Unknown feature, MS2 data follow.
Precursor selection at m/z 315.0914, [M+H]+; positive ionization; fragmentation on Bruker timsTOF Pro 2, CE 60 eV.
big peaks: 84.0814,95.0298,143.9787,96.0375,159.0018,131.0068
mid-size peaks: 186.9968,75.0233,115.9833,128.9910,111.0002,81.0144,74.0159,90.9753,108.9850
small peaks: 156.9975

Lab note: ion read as [M+H]+, so M = 315.0914 - 1.0073 = 314.0841 Da.
10 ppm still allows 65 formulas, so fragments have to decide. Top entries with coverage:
C7H16ClFN8OS +0.3 ppm, 87%
C14H16ClFN2O3 +2.5 ppm, 100%
C8H17ClFN6O2P +5.8 ppm, 89%
Fragment-based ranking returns C14H16ClFN2O3; error = +2.5 ppm, RDBE = 7.
Explained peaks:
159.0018 C7H5ClFO+, loss of C7H12N2O2
143.9787 C6H2ClFO+, loss of C8H15N2O2
96.0375 C6H5F+, loss of C8H12ClN2O3
95.0298 C6H4F+, loss of C8H13ClN2O3
84.0814 C5H10N+, loss of C9H7ClFNO3
The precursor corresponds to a C14H16ClFN2O3 species with structure COc1cc(Cl)c(F)c(C(=O)NC2CCCCNC2=O)c1.
